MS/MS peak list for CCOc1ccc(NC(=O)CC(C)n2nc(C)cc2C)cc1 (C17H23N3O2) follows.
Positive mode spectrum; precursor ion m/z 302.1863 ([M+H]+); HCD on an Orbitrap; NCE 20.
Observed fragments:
strong (>30%): 97.076 [C5H9N2+] 165.102 [C9H13N2O+] 206.118 [C12H16NO2+]
medium (5-30%): 302.185 [C17H24N3O2+]
